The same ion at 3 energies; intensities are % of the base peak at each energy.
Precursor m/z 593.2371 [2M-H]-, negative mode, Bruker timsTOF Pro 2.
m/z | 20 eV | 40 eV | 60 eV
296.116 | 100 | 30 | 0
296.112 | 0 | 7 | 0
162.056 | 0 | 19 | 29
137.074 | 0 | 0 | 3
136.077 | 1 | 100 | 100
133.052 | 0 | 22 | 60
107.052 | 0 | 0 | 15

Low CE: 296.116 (C15H14N5O2-) most intense. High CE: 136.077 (C8H10NO-) most intense.
1. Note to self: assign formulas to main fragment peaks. 296.116 C15H14N5O2-, 162.056 C9H8NO2-, 136.077 C8H10NO-, 133.052 C6H5N4-, 107.052 C7H7O-
2. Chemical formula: C15H15N5O2
3. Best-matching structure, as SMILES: O=C(NCCc1cccc(O)c1)Nc1nc2ccccn2n1
